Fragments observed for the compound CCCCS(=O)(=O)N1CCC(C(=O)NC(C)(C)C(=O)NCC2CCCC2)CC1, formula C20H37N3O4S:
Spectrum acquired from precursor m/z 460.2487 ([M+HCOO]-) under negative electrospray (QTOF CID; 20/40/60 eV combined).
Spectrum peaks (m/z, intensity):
79.982:6 121.033:3 136.044:24 183.151:10 209.129:2 277.192:2 294.219:17 414.244:100 416.244:3
CCS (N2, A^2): 213.4
